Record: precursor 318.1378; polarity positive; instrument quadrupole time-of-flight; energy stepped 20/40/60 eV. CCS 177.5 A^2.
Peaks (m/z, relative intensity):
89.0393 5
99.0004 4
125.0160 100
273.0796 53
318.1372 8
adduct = [M+H]+
neutral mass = 317.1295
neutral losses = C2H7N (dimethylamine or ethylamine) to 273.0796
formula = C17H20ClN3O
rdbe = 9
smiles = CN(C)CCN(Cc1ccc(Cl)cc1)C(=O)c1ccncc1
name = N-[(4-chlorophenyl)methyl]-N-[2-(dimethylamino)ethyl]pyridine-4-carboxamide
